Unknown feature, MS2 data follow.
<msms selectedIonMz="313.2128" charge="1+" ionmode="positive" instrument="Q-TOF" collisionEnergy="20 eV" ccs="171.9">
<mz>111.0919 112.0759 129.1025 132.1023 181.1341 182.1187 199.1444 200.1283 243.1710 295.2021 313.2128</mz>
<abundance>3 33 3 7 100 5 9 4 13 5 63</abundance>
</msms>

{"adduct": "[M+H]+", "formula": "C16H28N2O4", "name": "3-methyl-3-{[1-(2-methylpropanoyl)piperidin-4-yl]formamido}pentanoic acid", "smiles": "CCC(C)(CC(=O)O)NC(=O)C1CCN(C(=O)C(C)C)CC1"}
